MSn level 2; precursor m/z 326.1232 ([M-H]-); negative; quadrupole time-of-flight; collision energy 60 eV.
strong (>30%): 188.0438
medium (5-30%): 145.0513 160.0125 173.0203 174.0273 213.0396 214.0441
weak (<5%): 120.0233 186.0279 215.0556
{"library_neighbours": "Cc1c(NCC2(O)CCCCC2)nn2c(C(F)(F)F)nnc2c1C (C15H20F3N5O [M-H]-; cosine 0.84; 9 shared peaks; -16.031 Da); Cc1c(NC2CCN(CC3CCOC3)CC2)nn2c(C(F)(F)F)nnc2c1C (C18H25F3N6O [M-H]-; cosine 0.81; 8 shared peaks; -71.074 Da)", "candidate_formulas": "C14H16F3N5O (-0.7 ppm), C13H20F3NO5 (+3.4 ppm), C12H21F3N3O2P (-5.7 ppm), C14H22ClN5S (+6.2 ppm); 40 CHNOPSFCl formulas within 10 ppm", "formula": "C14H16F3N5O", "fragments": "213.0396 C8H4F3N4-; 186.0279 C7H3F3N3-; 145.0513 C7H5N4-", "smiles": "C1=CC(Nc2nn3c(C(F)(F)F)nnc3c(C)c2C)CC1CO"}
